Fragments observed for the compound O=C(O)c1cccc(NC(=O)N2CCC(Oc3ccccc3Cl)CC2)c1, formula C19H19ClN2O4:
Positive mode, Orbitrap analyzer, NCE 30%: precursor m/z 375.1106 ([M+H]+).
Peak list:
56.0495 9 C3H6N+
84.0807 100 C5H10N+
110.0601 9 C6H8NO+
205.0609 4 C10H9N2O3+
212.0838 17 C11H15ClNO+
229.0975 4 C13H13N2O2+
238.0631 10 C12H13ClNO2+
247.1078 13 C13H15N2O3+
